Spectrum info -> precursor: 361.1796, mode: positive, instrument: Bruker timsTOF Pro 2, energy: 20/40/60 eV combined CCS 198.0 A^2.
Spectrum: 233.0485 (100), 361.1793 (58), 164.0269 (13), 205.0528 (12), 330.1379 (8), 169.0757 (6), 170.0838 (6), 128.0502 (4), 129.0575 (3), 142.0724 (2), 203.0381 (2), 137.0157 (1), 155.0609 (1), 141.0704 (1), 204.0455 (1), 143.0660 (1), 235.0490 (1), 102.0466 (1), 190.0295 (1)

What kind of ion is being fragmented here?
[M+H]+
Determine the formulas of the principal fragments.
330.1379 C18H21ClN3O+; 233.0485 C12H10ClN2O+; 205.0528 C11H10ClN2+; 170.0838 C11H10N2+; 169.0757 C11H9N2+; 128.0502 C9H6N+
Which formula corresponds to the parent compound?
C19H25ClN4O
Unsaturation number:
9
Connectivity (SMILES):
CNCC1CCCN(C(=O)c2ccc(-n3nc(C)c(Cl)c3C)cc2)C1
What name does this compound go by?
({1-[4-(4-chloro-3,5-dimethyl-1H-pyrazol-1-yl)benzoyl]piperidin-3-yl}methyl)(methyl)amine
